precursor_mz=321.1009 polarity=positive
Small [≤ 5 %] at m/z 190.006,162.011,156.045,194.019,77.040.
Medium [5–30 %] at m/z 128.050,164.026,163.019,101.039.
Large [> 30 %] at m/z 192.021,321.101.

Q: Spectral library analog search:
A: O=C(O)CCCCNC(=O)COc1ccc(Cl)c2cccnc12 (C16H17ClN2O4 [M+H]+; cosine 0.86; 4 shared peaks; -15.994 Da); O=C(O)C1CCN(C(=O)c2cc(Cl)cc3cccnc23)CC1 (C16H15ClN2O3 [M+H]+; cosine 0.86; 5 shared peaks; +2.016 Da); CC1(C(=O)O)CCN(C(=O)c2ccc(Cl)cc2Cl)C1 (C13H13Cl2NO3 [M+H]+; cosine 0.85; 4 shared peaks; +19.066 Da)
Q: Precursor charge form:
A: [M+H]+
Q: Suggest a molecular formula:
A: C16H17ClN2O3
Q: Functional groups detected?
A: amide; methoxy; benzene ring; pyridine; morpholine; aryl chloride
Q: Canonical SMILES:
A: O=C(c1ccc(Cl)c2ncccc12)N1CCOC(COC)C1
Q: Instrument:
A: Bruker timsTOF Pro 2
Q: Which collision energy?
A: 20/40/60 eV combined
